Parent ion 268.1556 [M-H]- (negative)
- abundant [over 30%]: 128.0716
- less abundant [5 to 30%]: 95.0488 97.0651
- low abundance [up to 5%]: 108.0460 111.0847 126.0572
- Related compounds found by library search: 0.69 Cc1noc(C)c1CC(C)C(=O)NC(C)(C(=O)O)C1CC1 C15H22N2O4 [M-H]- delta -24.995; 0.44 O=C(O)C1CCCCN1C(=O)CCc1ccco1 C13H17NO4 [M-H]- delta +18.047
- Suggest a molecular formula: C14H23NO4
- Give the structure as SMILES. O=C(O)C1CCCCN1C(=O)COC1CCCCC1
- Give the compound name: 1-[2-(cyclohexyloxy)acetyl]piperidine-2-carboxylic acid
- MS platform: Bruker timsTOF Pro 2
- Collision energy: 60 eV
- Collision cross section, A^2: 168.8
